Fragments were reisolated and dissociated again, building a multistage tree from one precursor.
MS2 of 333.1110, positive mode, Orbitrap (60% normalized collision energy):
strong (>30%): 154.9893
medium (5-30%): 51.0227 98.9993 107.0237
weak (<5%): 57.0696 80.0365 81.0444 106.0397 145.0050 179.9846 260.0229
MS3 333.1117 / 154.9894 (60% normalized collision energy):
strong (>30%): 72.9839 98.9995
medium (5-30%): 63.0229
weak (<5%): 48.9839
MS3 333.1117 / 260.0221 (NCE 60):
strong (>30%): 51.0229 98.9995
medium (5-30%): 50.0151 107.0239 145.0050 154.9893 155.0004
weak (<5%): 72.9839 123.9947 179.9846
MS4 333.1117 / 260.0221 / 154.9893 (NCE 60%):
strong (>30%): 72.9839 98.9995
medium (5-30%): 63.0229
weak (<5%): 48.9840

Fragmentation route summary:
C16H18ClN4O2+, minus C4H11N gives C12H7ClN3O2+
ADDUCT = [M+H]+
FORMULA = C16H17ClN4O2
SMILES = c1(C(=O)Nc2ccc(C(=O)NCC(C)C)c(Cl)c2)ccnnc1
